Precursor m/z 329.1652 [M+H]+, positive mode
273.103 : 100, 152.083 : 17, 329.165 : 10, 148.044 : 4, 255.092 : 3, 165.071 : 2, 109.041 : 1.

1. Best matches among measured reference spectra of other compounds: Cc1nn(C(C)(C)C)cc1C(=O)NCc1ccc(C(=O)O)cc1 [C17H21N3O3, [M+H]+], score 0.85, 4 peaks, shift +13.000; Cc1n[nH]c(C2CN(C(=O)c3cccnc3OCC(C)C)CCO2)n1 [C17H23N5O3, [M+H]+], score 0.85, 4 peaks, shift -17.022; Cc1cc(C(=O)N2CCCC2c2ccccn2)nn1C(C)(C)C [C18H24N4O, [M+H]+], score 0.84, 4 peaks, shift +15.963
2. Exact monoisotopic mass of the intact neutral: 328.1569
3. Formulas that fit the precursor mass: C14H24N4O3S (+3.1 ppm), C17H26FO3P (-7.4 ppm), C13H23F3N2O4 (-9.4 ppm); 41 CHNOPSFCl formulas within 10 ppm
4. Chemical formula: C14H24N4O3S
5. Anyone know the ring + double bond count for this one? 5
6. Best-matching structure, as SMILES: CC(C)(C)n1nc(C(=O)NCCN2CCCS2(=O)=O)cc1C
7. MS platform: Bruker timsTOF Pro 2
8. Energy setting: 20 eV
9. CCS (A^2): 174.5
